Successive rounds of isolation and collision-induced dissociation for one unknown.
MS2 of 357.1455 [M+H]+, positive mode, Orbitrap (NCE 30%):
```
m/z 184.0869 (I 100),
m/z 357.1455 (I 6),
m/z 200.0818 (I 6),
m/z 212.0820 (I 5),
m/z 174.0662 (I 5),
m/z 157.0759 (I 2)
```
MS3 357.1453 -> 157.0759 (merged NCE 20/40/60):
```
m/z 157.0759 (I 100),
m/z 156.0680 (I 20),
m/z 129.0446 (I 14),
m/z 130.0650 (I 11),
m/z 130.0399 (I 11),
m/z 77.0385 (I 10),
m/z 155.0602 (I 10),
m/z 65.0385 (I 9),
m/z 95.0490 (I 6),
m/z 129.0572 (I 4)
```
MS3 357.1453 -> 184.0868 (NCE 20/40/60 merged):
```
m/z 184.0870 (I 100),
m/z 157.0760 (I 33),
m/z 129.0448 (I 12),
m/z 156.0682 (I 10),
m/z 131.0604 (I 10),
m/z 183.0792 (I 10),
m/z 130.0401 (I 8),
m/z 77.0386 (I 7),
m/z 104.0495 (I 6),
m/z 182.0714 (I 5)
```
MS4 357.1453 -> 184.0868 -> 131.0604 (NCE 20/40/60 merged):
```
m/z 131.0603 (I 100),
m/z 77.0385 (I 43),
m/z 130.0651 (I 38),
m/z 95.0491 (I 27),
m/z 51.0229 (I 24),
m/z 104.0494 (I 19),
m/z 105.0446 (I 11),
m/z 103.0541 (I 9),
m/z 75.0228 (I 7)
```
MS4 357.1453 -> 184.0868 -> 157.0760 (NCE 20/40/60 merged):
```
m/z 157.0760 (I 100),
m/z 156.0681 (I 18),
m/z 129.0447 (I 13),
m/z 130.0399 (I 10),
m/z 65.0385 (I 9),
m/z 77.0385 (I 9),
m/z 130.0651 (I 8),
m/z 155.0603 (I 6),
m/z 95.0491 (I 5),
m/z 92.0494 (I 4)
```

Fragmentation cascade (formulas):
C20H17N6O+ -(C10H8N4O)-> C10H9N2+
C20H17N6O+ -(C9H7N3O)-> C11H10N3+ -(C3H3N)-> C8H7N2+
C20H17N6O+ -(C9H7N3O)-> C11H10N3+ -(CHN)-> C10H9N2+
1. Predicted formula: C20H16N6O
2. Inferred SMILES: O=c1ccc(-c2ccncc2)nn1C1CN(c2cnc3ccccc3n2)C1
